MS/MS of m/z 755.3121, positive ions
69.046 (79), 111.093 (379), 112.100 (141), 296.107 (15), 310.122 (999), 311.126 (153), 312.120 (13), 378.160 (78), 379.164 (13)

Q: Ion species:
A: [2M+H]+
Q: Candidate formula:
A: C17H23N5O3S
Q: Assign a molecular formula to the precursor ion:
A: C34H47N10O6S2+
Q: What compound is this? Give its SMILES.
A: CCN1CCN(S(=O)(=O)c2ccc(C(=O)NC)cc2)CC1c1ncc[nH]1
Q: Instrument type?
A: Bruker timsTOF Pro 2
Q: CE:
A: 60 eV
Q: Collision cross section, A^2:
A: 249.4
